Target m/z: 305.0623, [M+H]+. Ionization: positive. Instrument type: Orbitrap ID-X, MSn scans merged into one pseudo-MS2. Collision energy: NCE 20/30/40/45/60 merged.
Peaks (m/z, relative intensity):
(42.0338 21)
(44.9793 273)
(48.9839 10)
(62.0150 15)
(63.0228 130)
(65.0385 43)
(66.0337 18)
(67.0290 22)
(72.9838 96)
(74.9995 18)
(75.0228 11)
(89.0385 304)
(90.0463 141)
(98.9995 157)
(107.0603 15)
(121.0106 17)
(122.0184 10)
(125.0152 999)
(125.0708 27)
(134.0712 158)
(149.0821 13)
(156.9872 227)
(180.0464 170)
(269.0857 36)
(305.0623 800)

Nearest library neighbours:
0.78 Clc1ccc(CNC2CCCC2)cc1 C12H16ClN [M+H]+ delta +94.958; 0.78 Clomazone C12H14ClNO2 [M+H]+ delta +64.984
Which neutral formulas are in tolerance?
C14H13ClN4S (+0.3 ppm), C10H18ClFO5S (+0.9 ppm), C16H10F2O4 (+1.0 ppm), C11H8N6O5 (-2.0 ppm), C11H20Cl2FO2P (-3.9 ppm); 33 CHNOPSFCl formulas within 5 ppm
Molecular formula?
C14H13ClN4S
For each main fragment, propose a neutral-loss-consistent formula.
125.0152 C7H6Cl+, 89.0385 C7H5+, 44.9793 CHS+
Fingerprint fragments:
125.0152 = chlorobenzyl
Inferred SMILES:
c1(C)cc(C)n2c(SCc3ccccc3Cl)nnc2n1
Structure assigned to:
3-[(2-chlorobenzyl)thio]-5,7-dimethyl[1,2,4]triazolo[4,3-a]pyrimidine
